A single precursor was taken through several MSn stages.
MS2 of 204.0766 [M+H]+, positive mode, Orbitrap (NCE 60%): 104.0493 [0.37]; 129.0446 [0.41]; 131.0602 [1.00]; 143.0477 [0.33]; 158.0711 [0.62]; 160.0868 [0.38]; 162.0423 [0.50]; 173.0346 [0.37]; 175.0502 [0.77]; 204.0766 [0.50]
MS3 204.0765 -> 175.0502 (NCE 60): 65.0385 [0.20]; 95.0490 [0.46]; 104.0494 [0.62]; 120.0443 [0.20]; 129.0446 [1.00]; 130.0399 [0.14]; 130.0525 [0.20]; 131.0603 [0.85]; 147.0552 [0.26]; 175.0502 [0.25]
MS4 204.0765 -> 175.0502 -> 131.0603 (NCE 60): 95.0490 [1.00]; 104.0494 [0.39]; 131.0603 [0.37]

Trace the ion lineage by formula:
C10H10N3O2+ -(CH3N)-> C9H7N2O2+ -(CO2)-> C8H7N2+
{"formula": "C10H9N3O2", "smiles": "CNc1ncnc2cc(C(=O)O)ccc12", "name": "4-(methylamino)quinazoline-7-carboxylic acid"}
